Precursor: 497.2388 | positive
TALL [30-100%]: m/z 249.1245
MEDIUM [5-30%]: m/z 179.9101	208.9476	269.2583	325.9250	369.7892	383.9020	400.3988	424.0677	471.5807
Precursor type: [2M+H]+. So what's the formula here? C13H16N2O3. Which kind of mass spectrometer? Bruker timsTOF Pro 2. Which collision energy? 40 eV. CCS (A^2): 226.9.
